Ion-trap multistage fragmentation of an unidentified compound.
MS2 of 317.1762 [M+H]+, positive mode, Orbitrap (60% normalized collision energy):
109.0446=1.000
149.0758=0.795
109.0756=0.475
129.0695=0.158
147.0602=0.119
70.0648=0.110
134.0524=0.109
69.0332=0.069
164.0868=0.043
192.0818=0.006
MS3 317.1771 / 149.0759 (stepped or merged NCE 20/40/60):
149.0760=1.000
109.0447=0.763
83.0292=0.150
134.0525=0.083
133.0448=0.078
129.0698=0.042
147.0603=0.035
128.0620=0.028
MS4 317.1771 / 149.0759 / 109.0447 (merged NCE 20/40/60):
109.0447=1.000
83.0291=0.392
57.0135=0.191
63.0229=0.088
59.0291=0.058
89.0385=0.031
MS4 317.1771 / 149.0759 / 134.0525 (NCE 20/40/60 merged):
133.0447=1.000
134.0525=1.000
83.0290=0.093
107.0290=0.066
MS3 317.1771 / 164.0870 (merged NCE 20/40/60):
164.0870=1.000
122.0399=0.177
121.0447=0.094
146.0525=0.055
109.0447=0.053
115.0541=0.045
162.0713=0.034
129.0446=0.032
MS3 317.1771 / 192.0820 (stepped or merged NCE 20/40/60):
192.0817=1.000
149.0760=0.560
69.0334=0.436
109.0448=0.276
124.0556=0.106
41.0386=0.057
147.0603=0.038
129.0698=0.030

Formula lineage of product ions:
C17H22FN4O+, minus C7H12N4O gives C10H10F+, minus C3H4 gives C7H6F+
C17H22FN4O+, minus C7H12N4O gives C10H10F+, minus CH3 gives C9H7F+
C17H22FN4O+, minus C7H11N3O gives C10H11FN+
C17H22FN4O+, minus C6H11N3 gives C11H11FNO+
Formula	C17H21FN4O
Smiles	Cn1cc(CCNC(=O)N2CCCC2c2ccc(F)cc2)cn1
